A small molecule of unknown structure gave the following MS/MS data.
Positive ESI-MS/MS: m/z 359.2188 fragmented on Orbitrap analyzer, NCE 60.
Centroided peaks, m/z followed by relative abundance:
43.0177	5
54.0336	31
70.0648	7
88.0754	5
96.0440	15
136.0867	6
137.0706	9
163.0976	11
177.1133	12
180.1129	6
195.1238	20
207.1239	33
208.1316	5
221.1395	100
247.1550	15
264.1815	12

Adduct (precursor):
[M+H]+
Suggest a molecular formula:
C18H26N6O2
In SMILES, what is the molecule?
c1(C)nc(N2CCOCC2)cc(N2CCN(Cc3cnoc3C)CC2)n1
Name:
4-(2-methyl-6-{4-[(5-methyl-1,2-oxazol-4-yl)methyl]piperazin-1-yl}pyrimidin-4-yl)morpholine
